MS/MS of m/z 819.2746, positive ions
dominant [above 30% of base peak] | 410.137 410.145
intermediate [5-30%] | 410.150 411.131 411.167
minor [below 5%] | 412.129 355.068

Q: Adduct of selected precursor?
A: [2M+H]+
Q: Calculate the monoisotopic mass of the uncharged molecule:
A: 409.1321
Q: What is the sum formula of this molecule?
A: C19H19N7O2S
Q: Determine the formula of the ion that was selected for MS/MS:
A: C38H39N14O4S2+
Q: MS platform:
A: Bruker timsTOF Pro 2
Q: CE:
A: 20 eV
Q: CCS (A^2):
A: 264.9
